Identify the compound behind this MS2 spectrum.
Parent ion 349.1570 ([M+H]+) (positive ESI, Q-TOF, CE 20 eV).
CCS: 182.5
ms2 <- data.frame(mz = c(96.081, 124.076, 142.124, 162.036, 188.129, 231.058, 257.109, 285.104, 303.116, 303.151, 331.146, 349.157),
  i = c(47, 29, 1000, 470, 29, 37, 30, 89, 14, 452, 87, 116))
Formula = C18H21FN2O4
Smiles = CCOC1CC(NC(=O)c2cc3cc(F)ccc3[nH]2)(C(=O)O)C1(C)C
Name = 3-ethoxy-1-(5-fluoro-1H-indole-2-amido)-2,2-dimethylcyclobutane-1-carboxylic acid
